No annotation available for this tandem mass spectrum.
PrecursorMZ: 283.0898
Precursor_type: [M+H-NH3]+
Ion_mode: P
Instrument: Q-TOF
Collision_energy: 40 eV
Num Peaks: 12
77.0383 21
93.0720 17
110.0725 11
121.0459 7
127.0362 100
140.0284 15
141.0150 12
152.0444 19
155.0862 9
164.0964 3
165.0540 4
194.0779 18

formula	C13H15F2N3O3
groups	amide, secondary amine, urea, benzene ring, aryl fluoride
smiles	NC(=O)NC(=O)CNC1CCOC1c1ccc(F)c(F)c1
name	rac-(2-{[(2R,3S)-2-(3,4-difluorophenyl)oxolan-3-yl]amino}acetyl)urea
